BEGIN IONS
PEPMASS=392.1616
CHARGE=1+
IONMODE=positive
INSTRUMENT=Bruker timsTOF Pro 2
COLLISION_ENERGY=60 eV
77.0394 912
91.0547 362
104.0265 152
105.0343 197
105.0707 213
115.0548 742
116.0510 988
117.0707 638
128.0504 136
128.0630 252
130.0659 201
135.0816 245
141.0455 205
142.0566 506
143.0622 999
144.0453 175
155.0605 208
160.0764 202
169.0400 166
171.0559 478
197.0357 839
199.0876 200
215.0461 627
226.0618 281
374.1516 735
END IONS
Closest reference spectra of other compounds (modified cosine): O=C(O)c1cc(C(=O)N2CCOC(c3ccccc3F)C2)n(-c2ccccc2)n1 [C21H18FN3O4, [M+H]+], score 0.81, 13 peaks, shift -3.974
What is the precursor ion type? [M+H]+
Candidate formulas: C22H21N3O4 (+2.9 ppm), C12H19F6N7O (-3.1 ppm), C12H19F2N9O4 (+3.9 ppm), C16H32ClF2NOS2 (-9.9 ppm); 112 CHNOPSFCl formulas within 10 ppm
Formula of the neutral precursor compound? C22H21N3O4
Give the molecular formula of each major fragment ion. 374.1516 C22H20N3O3+; 197.0357 C11H5N2O2+; 143.0622 C9H7N2+; 115.0548 C9H7+; 77.0394 C6H5+
Predicted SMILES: CC1(c2ccccc2)CN(C(=O)c2cc(C(=O)O)nn2-c2ccccc2)CCO1
